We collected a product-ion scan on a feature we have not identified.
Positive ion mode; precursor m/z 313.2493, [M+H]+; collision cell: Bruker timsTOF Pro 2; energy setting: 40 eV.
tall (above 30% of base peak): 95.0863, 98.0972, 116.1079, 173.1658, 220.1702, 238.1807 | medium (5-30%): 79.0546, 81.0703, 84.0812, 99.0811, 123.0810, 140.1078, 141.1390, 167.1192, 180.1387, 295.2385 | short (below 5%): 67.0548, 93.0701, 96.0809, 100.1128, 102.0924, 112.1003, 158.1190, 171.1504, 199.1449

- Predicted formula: C17H32N2O3
- Candidate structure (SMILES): COCCN1C(C)CN(C(=O)CC2(O)CCCCC2)CC1C
- Can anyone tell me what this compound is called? 2-(1-hydroxycyclohexyl)-1-[4-(2-methoxyethyl)-3,5-dimethylpiperazin-1-yl]ethan-1-one
